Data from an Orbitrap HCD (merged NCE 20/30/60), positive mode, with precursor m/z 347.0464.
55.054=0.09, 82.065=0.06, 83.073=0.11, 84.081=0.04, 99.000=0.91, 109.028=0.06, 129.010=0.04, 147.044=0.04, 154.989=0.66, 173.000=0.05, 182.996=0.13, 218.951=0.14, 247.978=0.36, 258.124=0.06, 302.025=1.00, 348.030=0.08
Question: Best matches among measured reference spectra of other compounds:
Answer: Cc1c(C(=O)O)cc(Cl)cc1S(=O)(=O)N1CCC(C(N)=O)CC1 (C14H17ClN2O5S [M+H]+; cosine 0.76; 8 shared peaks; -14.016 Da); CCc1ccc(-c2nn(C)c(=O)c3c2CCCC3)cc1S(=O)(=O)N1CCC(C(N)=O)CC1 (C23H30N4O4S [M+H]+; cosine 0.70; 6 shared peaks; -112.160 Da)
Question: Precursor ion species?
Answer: [M+H]+
Question: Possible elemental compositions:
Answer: C13H15ClN2O5S (+0.3 ppm), C15H6N8OS (+1.7 ppm), C15H11F4O3P (+2.7 ppm); 70 CHNOPSFCl formulas within 5 ppm
Question: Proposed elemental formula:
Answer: C13H15ClN2O5S
Question: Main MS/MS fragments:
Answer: 302.025 C12H13ClNO4S+; 247.978 C8H7ClNO4S+; 218.951 C7H4ClO4S+; 154.989 C7H4ClO2+; 84.081 C5H10N+; 83.073 C5H9N+; 82.065 C5H8N+; 55.054 C4H7+
Question: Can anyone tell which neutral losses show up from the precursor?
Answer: CH3NO (formamide (or NH3 + CO)) to 302.025
Question: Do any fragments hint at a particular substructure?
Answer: 84.081 = tetrahydropyridinium (piperidine type)
Question: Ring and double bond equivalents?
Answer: 7
Question: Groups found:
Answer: carboxylic acid, amide, sulfonamide, benzene ring, piperidine, aryl chloride
Question: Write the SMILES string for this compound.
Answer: NC(=O)C1CCCN(S(=O)(=O)c2ccc(C(=O)O)cc2Cl)C1
Question: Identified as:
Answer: 4-[(3-carbamoylpiperidin-1-yl)sulfonyl]-3-chlorobenzoic acid
